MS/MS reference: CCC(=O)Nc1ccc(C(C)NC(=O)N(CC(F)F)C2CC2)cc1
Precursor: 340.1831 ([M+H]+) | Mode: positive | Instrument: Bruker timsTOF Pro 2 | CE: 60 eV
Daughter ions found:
120.0810 100%, 103.0543 17%, 77.0386 7%, 94.0651 6%, 93.0574 5%, 118.0650 4%, 93.0701 4%, 119.0725 4%, 91.0543 3%
